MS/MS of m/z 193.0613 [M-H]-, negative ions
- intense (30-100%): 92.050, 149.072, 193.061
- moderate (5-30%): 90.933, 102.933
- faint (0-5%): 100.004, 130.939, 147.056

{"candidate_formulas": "C7H12F2N2S (-1.8 ppm), C9H10N2O3 (-2.9 ppm)", "formula": "C9H10N2O3", "fragments": "149.072 C8H9N2O-, 147.056 C8H7N2O-, 92.050 C6H6N-", "np_class": "Amino acids and Peptides; Small peptides; Aminoacids", "name": "4-Aminohippuric acid", "smiles": "Nc1ccc(C(=O)NCC(=O)O)cc1", "reported_from": "Daphnia magna", "instrument": "Orbitrap ID-X", "collision_energy": "20% (normalized)"}
